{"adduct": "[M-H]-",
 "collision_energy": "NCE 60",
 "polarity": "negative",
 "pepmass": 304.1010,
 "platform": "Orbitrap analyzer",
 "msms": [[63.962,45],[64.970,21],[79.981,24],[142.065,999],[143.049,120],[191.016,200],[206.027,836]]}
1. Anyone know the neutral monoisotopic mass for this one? 305.1086
2. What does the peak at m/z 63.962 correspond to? O2S-
3. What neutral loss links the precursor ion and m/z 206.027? C6H10O
4. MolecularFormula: C16H19NO3S
5. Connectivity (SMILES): O=S(=O)(NCC1(O)CCCC1)c1ccc2ccccc2c1
